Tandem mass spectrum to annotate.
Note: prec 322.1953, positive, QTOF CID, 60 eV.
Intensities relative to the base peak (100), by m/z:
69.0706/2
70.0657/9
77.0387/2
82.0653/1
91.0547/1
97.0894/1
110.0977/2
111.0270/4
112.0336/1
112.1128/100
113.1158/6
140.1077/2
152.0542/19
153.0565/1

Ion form [M+H]+; neutral M computed as 322.1953 - 1.0073 = 321.1880.
There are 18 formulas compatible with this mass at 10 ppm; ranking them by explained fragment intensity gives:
C17H27N3OS +1.7 ppm, 94%
C10H24FN9S +6.5 ppm, 93%
C14H28FN3O2S -1.9 ppm, 80%
C15H32NO2PS -3.5 ppm, 80%
C19H28ClNO +6.5 ppm, 79%
m/z 140.1077 unexplained by C10H24FN9S; explained by C17H27N3OS as C8H14NO+.
We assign C17H27N3OS, which fits the MS/MS peaks best (+1.7 ppm; RDBE = 6).
Here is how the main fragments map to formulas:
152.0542 C8H10NS+, loss of C9H18N2O
112.1128 C7H14N+, loss of C10H14N2OS
70.0657 C4H8N+, loss of C13H20N2OS
Solution: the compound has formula C17H27N3OS and SMILES CC1CCN(CC(=O)N(C)Cc2nc3c(s2)CCCC3)CC1.
